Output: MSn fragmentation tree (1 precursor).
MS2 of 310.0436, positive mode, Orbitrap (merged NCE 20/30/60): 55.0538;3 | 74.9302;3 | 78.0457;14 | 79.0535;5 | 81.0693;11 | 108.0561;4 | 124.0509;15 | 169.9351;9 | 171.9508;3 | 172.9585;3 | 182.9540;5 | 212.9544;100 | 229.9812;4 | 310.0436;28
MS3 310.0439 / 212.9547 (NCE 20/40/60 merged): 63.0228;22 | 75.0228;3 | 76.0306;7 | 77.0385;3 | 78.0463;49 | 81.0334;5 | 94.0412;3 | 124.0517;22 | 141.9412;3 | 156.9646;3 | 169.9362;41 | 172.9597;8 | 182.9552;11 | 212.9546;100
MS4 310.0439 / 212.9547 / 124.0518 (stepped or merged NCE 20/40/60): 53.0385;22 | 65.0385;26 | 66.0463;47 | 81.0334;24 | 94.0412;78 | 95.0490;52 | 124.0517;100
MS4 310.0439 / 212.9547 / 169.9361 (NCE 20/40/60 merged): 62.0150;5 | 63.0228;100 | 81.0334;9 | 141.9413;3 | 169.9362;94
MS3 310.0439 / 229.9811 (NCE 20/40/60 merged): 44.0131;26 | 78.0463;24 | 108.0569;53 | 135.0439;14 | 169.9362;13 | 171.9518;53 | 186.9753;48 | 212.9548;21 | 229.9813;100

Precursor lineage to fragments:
C14H17BrNO2+, minus C6H11N gives C8H6BrO2+, minus C2H3O gives C6H3BrO+
C14H17BrNO2+, minus C6H8 gives C8H9BrNO2+
1. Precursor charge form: [M+H-H2O]+
2. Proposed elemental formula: C14H18BrNO3
3. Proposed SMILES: COc1ccc(Br)c(C(=O)NCC2(O)CCCC2)c1
